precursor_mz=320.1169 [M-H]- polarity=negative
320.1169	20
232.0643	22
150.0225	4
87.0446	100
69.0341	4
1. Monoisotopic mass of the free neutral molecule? 321.1246
2. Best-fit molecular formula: C13H23NO6S
3. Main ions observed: 232.0643 C9H14NO4S-; 150.0225 C4H8NO3S-; 87.0446 C4H7O2-; 69.0341 C4H5O-
4. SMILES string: CC(C)(C(=O)O)C1(O)CCN(S(=O)(=O)C2CCOC2)CC1
5. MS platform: Orbitrap ID-X
6. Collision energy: 30% (normalized)
